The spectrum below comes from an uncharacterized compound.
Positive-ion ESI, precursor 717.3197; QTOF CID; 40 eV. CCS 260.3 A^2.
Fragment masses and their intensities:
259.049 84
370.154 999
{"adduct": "[2M+Na]+", "formula": "C18H22FN3O3", "smiles": "NC(=O)CC(NC(=O)c1ccccc1F)C(=O)N1CCCC2(CC2)C1"}
